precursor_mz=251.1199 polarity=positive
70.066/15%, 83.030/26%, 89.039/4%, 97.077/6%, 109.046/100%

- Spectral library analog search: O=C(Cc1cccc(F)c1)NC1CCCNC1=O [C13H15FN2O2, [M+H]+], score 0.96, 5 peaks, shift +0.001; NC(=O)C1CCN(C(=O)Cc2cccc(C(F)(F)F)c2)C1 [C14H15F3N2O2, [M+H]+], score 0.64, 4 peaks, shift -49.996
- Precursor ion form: [M+H]+
- Which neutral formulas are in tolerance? C6H15FN8S (+0.7 ppm), C13H15FN2O2 (+3.5 ppm), C16H14N2O (+8.0 ppm); 12 CHNOPSFCl formulas within 10 ppm
- What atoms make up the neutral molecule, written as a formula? C13H15FN2O2
- Which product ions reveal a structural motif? 109.046 = fluorobenzyl
- Predicted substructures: amide, lactam, benzene ring, aryl fluoride
- Enter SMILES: O=C(Cc1ccccc1F)NC1CCCNC1=O
- MS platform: Bruker timsTOF Pro 2
- Energy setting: 60 eV
